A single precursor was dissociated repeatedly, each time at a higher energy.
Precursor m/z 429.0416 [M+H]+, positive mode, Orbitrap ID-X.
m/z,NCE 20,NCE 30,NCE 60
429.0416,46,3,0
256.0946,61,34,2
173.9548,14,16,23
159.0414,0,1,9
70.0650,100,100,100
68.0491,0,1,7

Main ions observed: 256.0946 C13H13F3NO+; 173.9548 C5H5BrNO+; 70.0650 C4H8N+
Q: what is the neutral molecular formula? C18H16BrF3N2O2
What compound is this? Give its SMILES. O=C(Cc1cccc(C(F)(F)F)c1)N1CCC(Oc2ccc(Br)cn2)C1
